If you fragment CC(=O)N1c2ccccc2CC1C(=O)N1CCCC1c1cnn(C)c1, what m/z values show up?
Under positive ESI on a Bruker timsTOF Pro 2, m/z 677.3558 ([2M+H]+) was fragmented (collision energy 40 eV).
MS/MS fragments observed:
strong (>30%): 188.0712 [C11H10NO2+] 160.0768 [C10H10NO+]
medium (5-30%): 152.1182 [C8H14N3+] 135.0943 118.0654 [C8H8N+]
